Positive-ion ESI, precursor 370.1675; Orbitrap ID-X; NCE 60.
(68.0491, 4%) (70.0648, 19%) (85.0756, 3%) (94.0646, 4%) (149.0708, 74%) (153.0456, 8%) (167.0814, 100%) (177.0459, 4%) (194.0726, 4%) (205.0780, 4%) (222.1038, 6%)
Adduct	[M+H]+
Formula	C19H20FN5O2
Precursor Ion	C19H21FN5O2+
Diagnostic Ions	70.0648 = pyrrolinium (proline/pyrrolidine immonium)
Smiles	O=C(c1n[nH]c2c1CCCC2)N1CCC(Nc2nc3c(F)cccc3o2)C1
